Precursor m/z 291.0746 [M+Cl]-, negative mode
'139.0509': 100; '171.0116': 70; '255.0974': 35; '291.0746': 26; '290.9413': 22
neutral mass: 256.1059
formula: C11H16N2O5
precursor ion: C11H16ClN2O5-
fragments: 255.0974 C11H15N2O5-, 139.0509 C6H7N2O2-
neutral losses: ClH (hydrogen chloride) to 255.0974
groups: alcohol; pyrimidine
name: edoxudine
smiles: CCc1cn(C2CC(O)C(CO)O2)c(=O)[nH]c1=O
instrument: Orbitrap ID-X
collision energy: 20% (normalized)
